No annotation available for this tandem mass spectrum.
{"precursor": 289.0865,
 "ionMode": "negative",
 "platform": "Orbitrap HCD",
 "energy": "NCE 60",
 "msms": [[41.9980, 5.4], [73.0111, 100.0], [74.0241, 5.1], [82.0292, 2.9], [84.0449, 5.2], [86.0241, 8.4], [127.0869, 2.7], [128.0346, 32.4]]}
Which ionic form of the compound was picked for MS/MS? [M-H]-
Formula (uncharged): C11H18N2O5S
What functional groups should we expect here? carboxylic acid, amide, primary amine, thioether
Chemical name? gamma-Glutamyl-S-allylcysteine
Best-matching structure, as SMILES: OC(=O)C(N)CCC(=O)NC(CSCC=C)C(=O)O
Which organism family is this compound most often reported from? Amaryllidaceae
